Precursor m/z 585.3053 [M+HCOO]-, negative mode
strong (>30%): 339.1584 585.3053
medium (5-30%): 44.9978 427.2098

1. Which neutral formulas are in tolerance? C27H53ClO4S2 (-0.5 ppm), C36H44O2S (+1.7 ppm), C27H51Cl2FN2OS (-2.3 ppm), C32H44O7 (-3.0 ppm), C31H44F4OS (+4.1 ppm); 105 CHNOPSFCl formulas within 5 ppm
2. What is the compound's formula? C32H44O7
3. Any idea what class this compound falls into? Pregnane steroids
4. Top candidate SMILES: C1CCCCC1C1OC2CC3C4CCC5=CC(=O)C=CC5(C)C4C(O)CC3(C)C2(C(=O)COC(=O)C(C)C)O1
5. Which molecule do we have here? Ciclesonide
6. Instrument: Orbitrap ID-X
7. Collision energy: NCE 15
